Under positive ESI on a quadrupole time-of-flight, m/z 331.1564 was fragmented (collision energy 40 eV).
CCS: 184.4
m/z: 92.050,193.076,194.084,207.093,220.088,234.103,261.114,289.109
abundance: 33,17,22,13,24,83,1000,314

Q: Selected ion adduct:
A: [M+H]+
Q: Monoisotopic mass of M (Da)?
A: 330.1481
Q: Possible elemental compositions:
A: C20H18N4O (+3.2 ppm), C10H16F2N10O (+4.4 ppm), C15H24FN2O3P (-5.3 ppm); 48 CHNOPSFCl formulas within 10 ppm
Q: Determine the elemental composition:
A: C20H18N4O
Q: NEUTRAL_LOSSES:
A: C3H6 (propene) to 289.109
Q: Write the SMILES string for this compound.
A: CC(C)n1c(-c2ccc(Oc3cnccn3)cc2)nc2ccccc21
